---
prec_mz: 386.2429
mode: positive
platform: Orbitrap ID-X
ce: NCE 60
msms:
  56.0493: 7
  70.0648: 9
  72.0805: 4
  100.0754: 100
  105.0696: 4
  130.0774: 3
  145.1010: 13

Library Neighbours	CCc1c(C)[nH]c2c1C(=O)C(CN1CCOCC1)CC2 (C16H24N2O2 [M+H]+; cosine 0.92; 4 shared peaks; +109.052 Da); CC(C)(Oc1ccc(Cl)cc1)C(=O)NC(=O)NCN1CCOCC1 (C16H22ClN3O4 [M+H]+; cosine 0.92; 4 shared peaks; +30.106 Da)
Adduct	[M+H]+
Candidate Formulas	C22H31N3O3 (-2.4 ppm), C13H33FN7O3P (-2.7 ppm), C15H36FN5OS2 (+2.8 ppm), C20H30F3N3O (+4.0 ppm); 22 CHNOPSFCl formulas within 5 ppm
Formula	C22H31N3O3
Fragments	145.1010 C11H13+, 100.0754 C5H10NO+, 70.0648 C4H8N+
Diagnostic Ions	100.0754 = methylene-morpholinium
Smiles	Cc1cc(C)cc(C2(C(=O)N3CCN(C(=O)CN4CCOCC4)CC3)CC2)c1
